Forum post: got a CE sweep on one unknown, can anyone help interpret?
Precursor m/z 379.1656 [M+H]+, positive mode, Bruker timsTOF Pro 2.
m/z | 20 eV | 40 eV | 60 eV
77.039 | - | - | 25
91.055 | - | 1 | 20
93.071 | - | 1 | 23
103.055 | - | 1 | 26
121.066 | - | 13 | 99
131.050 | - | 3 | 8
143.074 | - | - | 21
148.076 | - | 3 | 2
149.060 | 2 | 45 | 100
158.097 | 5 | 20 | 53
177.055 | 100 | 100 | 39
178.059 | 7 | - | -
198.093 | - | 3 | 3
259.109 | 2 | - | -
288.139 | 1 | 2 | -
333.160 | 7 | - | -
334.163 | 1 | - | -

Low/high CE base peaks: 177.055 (C10H9O3+) / 149.060 (C9H9O2+).
Fragments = 177.055 C10H9O3+, 158.097 C11H12N+, 149.060 C9H9O2+, 143.074 C10H9N+, 121.066 C8H9O+, 103.055 C8H7+, 93.071 C7H9+, 91.055 C7H7+
Formula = C22H22N2O4
Smiles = CCc1cccc2c(CC(=O)NC(C(=O)O)c3ccc4c(c3)CCO4)c[nH]c12
